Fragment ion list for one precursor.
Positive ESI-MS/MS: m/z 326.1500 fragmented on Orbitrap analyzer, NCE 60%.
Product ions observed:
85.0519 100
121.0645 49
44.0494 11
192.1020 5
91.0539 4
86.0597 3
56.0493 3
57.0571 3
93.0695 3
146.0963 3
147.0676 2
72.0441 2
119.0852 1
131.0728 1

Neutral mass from [M+H]+: 326.1500 - 1.0073 = 325.1427 Da.
20 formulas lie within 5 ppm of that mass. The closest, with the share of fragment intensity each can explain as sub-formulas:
C18H19N3O3 +0.3 ppm, 100%
C11H19N9OS -1.9 ppm, 100%
C13H20ClN7O +2.9 ppm, 100%
C15H20FN3O4 -3.3 ppm, 100%
Equal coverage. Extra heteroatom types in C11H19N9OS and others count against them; C18H19N3O3 stands (+0.3 ppm, RDBE 11).
Annotated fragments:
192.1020 C11H14NO2+, loss of C7H6N2O
121.0645 C8H9O+, loss of C10H11N3O2
91.0539 C7H7+, loss of C11H13N3O3
86.0597 C4H8NO+, loss of C14H12N2O2
85.0519 C4H7NO+, loss of C14H13N2O2
57.0571 C3H7N+, loss of C15H13N2O3
56.0493 C3H6N+, loss of C15H14N2O3
44.0494 C2H6N+, loss of C16H14N2O3
Candidate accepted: Cc1ccccc1OCC(=O)NCCn1cc(-c2ccco2)cn1, C18H19N3O3.
